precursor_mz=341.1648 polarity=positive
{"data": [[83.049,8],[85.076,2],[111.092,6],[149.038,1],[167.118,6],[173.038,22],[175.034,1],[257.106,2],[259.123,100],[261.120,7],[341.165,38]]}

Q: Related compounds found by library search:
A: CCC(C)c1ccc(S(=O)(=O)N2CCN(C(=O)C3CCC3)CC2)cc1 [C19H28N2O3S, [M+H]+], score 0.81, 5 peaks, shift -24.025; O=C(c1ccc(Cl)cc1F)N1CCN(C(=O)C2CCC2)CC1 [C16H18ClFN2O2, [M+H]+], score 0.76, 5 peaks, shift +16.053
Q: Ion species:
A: [M+H]+
Q: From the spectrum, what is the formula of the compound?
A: C15H24N4O3S
Q: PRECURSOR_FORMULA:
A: C15H25N4O3S+
Q: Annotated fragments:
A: 259.123 C10H19N4O2S+; 167.118 C9H15N2O+; 111.092 C6H11N2+; 83.049 C5H7O+
Q: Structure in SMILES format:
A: Cc1nn(C)c(C)c1S(=O)(=O)N1CCN(C(=O)C2CCC2)CC1
Q: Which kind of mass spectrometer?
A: Bruker timsTOF Pro 2
Q: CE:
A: 20 eV
Q: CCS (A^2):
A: 177.5
